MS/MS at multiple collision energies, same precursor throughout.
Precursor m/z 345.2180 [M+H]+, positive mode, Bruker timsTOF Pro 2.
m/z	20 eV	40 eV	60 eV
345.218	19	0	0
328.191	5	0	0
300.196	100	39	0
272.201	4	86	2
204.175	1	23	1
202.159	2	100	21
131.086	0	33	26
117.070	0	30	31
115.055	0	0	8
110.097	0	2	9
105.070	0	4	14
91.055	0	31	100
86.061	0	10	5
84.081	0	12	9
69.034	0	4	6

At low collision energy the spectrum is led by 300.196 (C19H26NO2+); at high energy, 91.055 (C7H7+) takes over.
- Key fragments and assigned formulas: 300.196 C19H26NO2+; 272.201 C18H26NO+; 204.175 C14H22N+; 202.159 C14H20N+; 131.086 C10H11+; 117.070 C9H9+; 105.070 C8H9+; 91.055 C7H7+
- Formula: C20H28N2O3
- Which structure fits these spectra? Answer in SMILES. NC(=O)C1CCC(C(=O)N2CCCCC2CCCc2ccccc2)O1
